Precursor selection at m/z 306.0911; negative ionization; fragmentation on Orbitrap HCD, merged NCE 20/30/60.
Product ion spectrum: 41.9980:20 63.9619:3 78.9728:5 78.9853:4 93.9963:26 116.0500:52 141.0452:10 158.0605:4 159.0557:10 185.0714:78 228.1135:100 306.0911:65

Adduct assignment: [M-H]-. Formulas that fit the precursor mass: C17H13F4N (-0.1 ppm), C14H17N3O3S (-2.2 ppm), C16H18ClNO3 (+2.8 ppm), C22H13NO (-4.4 ppm); 23 CHNOPSFCl formulas within 5 ppm. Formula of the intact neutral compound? C14H17N3O3S. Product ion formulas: 228.1135 C13H14N3O-; 185.0714 C11H9N2O-; 116.0500 C8H6N-; 93.9963 CH4NO2S-; 41.9980 CNO-. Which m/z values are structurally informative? 41.9980 = cyanate. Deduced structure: CS(=O)(=O)N1CCN(C(=O)c2cccc3cc[nH]c23)CC1.
